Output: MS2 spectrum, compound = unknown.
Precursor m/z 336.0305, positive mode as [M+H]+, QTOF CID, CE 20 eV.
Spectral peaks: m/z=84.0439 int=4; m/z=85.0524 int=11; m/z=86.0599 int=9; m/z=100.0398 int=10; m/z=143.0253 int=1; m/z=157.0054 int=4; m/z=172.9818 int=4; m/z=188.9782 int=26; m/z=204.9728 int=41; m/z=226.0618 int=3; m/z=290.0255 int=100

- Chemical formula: C12H14ClNO6S
- Putative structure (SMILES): C1OCCN(S(=O)(=O)c2ccc(Cl)cc2OC)C1C(=O)O
